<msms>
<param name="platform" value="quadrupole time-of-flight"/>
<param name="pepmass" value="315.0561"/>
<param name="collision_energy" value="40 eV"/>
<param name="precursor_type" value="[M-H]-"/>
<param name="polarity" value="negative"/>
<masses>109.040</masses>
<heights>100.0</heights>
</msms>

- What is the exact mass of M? 316.0630
- What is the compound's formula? C14H12N4O3S
- Formula, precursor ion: C14H11N4O3S-
- Detected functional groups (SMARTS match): amide, pyridine, thiophene
- Please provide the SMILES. O=C(CCc1nc(-c2ccsc2)no1)Nc1ncccc1O
